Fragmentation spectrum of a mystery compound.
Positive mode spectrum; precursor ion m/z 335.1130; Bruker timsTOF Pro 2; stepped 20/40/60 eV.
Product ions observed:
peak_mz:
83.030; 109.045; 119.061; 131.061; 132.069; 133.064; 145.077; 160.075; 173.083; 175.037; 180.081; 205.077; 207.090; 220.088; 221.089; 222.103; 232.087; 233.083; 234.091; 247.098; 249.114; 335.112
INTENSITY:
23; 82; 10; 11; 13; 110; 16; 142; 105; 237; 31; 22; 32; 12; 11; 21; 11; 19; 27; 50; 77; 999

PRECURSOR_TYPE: [M+H]+. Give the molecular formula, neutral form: C16H13F3N4O. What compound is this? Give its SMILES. FC(F)(F)Oc1cccc(CNc2cccc(-c3nnc[nH]3)c2)c1.
